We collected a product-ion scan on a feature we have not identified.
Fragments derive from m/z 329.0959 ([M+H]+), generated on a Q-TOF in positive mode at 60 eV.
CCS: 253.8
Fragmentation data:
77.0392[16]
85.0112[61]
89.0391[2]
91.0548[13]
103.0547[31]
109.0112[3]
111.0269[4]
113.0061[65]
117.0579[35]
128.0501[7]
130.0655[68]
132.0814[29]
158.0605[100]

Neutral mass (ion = [M+H]+): 329.0959 - 1.0073 = 328.0886 Da.
77 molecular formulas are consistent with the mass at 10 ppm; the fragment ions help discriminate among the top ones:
C10H16N8OS2 -0.7 ppm, 100%
C17H16N2O3S +1.4 ppm, 100%
C14H17FN2O4S -2.1 ppm, 100%
C12H11F3N6O2 -2.8 ppm, 100%
C14H14F2N2O5 +4.7 ppm, 100%
In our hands C17H16N2O3S and C10H16N8OS2 covered the product ions equally; we went with C17H16N2O3S (+1.4 ppm, RDBE 11).
Major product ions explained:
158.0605 C10H8NO+, loss of C7H9NO2S
132.0814 C9H10N+, loss of C8H7NO3S
130.0655 C9H8N+, loss of C8H9NO3S; indolylmethyl (quinolinium)
128.0501 C9H6N+, loss of C8H11NO3S
117.0579 C8H7N+, loss of C9H10NO3S
85.0112 C4H5S+, loss of C13H12N2O3
77.0392 C6H5+, loss of C11H12N2O3S; phenyl
Suggested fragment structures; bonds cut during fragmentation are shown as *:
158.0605 *C(=O)c1cn(C)c2ccccc12
132.0814 *c1cn(C)c2ccccc12
130.0655 *c1cn(C)c2ccccc12
128.0501 *c1cn(C)c2ccccc12
Conclusion: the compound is Cn1cc(C(=O)NC(CC(=O)O)c2cccs2)c2ccccc21, formula C17H16N2O3S.
